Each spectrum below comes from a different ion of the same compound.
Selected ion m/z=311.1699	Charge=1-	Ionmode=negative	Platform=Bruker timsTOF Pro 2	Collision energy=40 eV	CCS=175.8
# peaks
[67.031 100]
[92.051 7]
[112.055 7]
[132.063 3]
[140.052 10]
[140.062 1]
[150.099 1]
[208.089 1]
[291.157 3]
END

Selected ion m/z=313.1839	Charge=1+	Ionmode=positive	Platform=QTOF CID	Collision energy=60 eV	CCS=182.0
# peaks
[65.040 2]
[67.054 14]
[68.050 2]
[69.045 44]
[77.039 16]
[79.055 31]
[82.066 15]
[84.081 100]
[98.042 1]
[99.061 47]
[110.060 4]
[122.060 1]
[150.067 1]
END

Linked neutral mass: 312.1772 from 311.1699 as [M-H]-; 312.1766 from 313.1839 as [M+H]+
1. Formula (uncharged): C15H22F2N4O
2. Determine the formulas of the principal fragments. from the [M-H]- precursor, 140.052 C7H7FNO-; 132.063 C6H8F2N-; 112.055 C6H7FN-
3. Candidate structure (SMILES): O=C(NC1CCC(F)(F)CC1)N1CCC(n2ccnc2)CC1
